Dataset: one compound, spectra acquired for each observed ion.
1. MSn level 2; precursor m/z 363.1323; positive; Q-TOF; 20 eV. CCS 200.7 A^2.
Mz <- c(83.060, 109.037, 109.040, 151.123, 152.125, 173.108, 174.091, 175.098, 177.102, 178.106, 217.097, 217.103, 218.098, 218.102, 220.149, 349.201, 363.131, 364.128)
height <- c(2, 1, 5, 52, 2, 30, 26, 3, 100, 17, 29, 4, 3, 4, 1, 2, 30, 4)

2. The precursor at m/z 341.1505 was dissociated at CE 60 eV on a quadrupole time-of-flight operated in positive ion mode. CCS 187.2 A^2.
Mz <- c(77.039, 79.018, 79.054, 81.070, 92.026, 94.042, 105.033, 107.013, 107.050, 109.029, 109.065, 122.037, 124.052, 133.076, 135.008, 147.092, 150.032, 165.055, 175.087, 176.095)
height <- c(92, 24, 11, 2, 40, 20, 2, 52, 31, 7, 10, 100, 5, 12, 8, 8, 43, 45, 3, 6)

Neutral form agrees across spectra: 340.1431 from 363.1323 as [M+Na]+, 340.1432 from 341.1505 as [M+H]+.
Formula: C19H20N2O4
Fragments: from the [M+H]+ precursor, 165.055 C9H9O3+, 122.037 C7H6O2+, 107.050 C7H7O+, 92.026 C6H4O+, 77.039 C6H5+
Smiles: COc1ccc(OC)c(C(=O)Nc2ccc3c(c2)CCC(=O)N3C)c1
